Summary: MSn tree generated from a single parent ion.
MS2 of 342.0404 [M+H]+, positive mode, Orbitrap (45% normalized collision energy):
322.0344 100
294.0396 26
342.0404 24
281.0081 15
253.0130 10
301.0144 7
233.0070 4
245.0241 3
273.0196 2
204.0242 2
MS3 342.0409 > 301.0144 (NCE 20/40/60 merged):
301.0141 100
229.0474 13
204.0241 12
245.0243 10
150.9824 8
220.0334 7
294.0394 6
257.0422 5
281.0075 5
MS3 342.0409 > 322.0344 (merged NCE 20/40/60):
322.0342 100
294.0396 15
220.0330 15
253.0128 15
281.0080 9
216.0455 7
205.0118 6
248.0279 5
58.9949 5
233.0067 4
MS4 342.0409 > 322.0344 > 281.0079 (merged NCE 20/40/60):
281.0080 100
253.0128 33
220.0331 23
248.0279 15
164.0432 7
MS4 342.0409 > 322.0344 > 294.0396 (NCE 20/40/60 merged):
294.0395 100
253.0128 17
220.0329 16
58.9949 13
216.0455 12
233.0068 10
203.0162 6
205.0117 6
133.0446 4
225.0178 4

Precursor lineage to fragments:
C15H11F3NO3S+ -(C2H3N)-> C13H8F3O3S+
C15H11F3NO3S+ -(FH)-> C15H10F2NO3S+ -(C2H3N)-> C13H7F2O3S+
C15H11F3NO3S+ -(FH)-> C15H10F2NO3S+ -(CO)-> C14H10F2NO2S+
{"formula": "C15H10F3NO3S", "smiles": "Cc1nc(-c2c(C(F)(F)F)oc3cc(O)cc(C)c3c2=O)cs1"}
